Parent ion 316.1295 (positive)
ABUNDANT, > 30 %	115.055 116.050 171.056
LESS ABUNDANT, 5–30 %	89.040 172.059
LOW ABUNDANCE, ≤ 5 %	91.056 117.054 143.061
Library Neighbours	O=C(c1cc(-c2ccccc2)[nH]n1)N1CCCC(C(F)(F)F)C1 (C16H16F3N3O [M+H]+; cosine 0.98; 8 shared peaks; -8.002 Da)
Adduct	[M+H]+
Neutral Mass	315.1219
Formula	C16H17N3O4
Fragments	171.056 C10H7N2O+
Rdbe	10
Smiles	O=C(O)CC1CN(C(=O)c2cc(-c3ccccc3)[nH]n2)CCO1
Instrument	Bruker timsTOF Pro 2
Collision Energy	60 eV
Ccs	171.1
